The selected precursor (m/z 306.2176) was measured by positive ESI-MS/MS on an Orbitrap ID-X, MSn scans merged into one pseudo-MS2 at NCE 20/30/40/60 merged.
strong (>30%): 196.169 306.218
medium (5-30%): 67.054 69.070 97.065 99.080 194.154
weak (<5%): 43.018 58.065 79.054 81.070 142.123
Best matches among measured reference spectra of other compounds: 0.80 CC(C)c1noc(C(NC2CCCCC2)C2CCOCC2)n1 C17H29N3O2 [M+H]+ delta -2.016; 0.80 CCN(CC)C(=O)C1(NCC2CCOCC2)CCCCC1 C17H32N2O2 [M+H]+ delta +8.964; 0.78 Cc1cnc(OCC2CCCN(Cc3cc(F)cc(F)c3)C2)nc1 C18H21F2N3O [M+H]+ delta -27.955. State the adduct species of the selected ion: [M+H]+. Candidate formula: C17H27N3O2. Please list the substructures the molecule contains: tertiary amine, piperidine, pyrimidine. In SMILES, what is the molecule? Cc1cnc(OCC2CCCN(CC3CCOCC3)C2)nc1.
